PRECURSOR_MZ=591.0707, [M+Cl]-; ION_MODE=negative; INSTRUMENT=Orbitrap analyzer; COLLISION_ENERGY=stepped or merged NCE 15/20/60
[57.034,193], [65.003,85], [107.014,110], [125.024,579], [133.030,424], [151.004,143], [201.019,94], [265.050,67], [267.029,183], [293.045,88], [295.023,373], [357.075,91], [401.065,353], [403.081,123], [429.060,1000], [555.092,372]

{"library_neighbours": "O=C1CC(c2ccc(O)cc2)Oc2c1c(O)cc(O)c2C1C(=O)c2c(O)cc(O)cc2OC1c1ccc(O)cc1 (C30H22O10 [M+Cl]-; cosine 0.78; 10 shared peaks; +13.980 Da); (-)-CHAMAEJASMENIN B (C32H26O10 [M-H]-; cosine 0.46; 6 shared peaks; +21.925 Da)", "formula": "C30H20O11", "neutral_losses": "ClH (hydrogen chloride) to 555.092", "class": "Biflavonoids and polyflavonoids", "smiles": "Oc1cc(C2Oc3cc(O)cc(O)c3C(=O)C2c2c(O)cc(O)c3c(=O)cc(-c4ccc(O)cc4)oc23)ccc1O", "name": "3'-Hydroxy-Volkensiflavon", "reported_from": "Garcinia nervosa"}
